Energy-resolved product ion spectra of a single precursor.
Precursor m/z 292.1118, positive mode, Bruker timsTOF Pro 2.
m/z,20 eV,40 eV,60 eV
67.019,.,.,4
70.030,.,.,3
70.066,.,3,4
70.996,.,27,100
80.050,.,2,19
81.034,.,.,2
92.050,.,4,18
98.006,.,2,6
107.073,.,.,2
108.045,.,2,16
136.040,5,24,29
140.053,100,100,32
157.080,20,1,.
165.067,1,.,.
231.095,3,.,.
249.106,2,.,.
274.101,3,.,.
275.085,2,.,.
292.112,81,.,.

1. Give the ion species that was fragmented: [M+H]+
2. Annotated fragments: 157.080 C7H13N2S+; 140.053 C7H10NS+; 136.040 C7H6NO2+; 108.045 C6H6NO+; 92.050 C6H6N+; 80.050 C5H6N+
3. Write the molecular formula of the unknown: C14H17N3O2S
4. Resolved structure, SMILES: Cc1cc(=O)c(C(=O)NCc2csc(C(C)C)n2)c[nH]1
5. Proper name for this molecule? 6-methyl-4-oxo-N-{[2-(propan-2-yl)-1,3-thiazol-4-yl]methyl}-1,4-dihydropyridine-3-carboxamide
